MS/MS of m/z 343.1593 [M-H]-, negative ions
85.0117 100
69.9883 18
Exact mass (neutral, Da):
344.1671
Give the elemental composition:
C18H24N4OS
What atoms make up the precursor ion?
C18H23N4OS-
Give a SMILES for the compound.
CCc1nnsc1C(=O)NC1CCN(Cc2cccc(C)c2)CC1
What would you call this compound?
4-ethyl-N-{1-[(3-methylphenyl)methyl]piperidin-4-yl}-1,2,3-thiadiazole-5-carboxamide
MS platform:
Bruker timsTOF Pro 2
Which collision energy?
40 eV
Collision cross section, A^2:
194.5
